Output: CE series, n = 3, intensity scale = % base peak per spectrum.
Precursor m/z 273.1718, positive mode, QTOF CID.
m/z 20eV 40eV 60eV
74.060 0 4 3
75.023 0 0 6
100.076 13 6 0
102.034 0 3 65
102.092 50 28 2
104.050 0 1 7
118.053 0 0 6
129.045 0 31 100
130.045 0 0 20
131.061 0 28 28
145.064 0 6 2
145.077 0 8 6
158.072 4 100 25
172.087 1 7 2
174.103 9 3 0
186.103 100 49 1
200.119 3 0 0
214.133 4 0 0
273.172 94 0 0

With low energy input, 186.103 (C11H12N3+) is the prominent product ion; with high energy input, 129.045 (C8H5N2+) is.
Question: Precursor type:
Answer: [M+H]+
Question: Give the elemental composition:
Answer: C15H20N4O
Question: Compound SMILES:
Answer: OCCN1CCCN(c2cnc3ccccc3n2)CC1
